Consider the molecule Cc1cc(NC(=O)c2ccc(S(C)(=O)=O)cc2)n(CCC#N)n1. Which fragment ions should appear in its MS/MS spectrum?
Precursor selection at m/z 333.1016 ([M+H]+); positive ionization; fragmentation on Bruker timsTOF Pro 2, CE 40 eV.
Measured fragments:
ABUNDANT	121.0287	134.0716	183.0115	262.0653
LESS ABUNDANT	93.0336	183.0797	199.0742
LOW ABUNDANCE	99.0552	120.0203
